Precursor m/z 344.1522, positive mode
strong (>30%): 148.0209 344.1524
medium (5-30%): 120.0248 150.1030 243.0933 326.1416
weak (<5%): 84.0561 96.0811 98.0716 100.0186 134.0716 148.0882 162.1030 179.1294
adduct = [M+H]+
neutral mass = 343.1445
candidate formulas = C11H26ClN5O3S (+1.3 ppm), C17H18FN5O2 (+1.4 ppm), C12H19ClFN9 (+3.9 ppm); 50 CHNOPSFCl formulas within 10 ppm
formula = C17H18FN5O2
precursor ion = C17H19FN5O2+
fragments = 326.1416 C17H17FN5O+, 243.0933 C14H12FN2O+, 179.1294 C9H15N4+, 150.1030 C8H12N3+, 148.0209 C8H3FNO+, 120.0248 C7H3FN+, 100.0186 C7H2N+, 96.0811 C6H10N+
neutral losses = H2O (water) to 326.1416
rdbe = 11
smiles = Cn1cnnc1CC1(O)CCCN(C(=O)c2ccc(F)c(C#N)c2)C1
instrument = Bruker timsTOF Pro 2
collision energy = stepped 20/40/60 eV
ccs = 183.3
